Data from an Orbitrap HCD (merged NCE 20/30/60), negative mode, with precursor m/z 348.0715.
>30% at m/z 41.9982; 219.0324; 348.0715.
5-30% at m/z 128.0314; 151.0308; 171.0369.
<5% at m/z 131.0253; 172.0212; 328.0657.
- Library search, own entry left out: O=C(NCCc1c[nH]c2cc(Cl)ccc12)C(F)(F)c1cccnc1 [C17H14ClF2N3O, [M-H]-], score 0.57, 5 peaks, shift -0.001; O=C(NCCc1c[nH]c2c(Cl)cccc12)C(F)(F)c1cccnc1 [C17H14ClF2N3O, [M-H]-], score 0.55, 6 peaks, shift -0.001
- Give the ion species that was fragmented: [M-H]-
- Empirical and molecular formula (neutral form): C17H14ClF2N3O
- Which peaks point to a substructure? 41.9982 = cyanate
- Give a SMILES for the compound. O=C(NCCc1c[nH]c2ccc(Cl)cc12)C(F)(F)c1cccnc1
- Compound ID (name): N-[2-(5-chloro-1H-indol-3-yl)ethyl]-2,2-difluoro-2-(pyridin-3-yl)acetamide
